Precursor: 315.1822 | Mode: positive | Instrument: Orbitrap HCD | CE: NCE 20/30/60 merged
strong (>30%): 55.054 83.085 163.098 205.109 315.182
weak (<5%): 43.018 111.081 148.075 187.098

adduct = [M+H]+
neutral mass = 314.1743
precursor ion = C17H23N4O2+
fragments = 205.109 C10H13N4O+, 163.098 C8H11N4+, 83.085 C6H11+, 55.054 C4H7+
formula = C17H22N4O2
rdbe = 9
groups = amide; pyridine
smiles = Cc1cc(C)c(-c2noc(C)n2)c(NC(=O)C2CCCCC2)n1
name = N-[4,6-DIMETHYL-3-(5-METHYL-1,2,4-OXADIAZOL-3-YL)PYRIDIN-2-YL]CYCLOHEXANECARBOXAMIDE
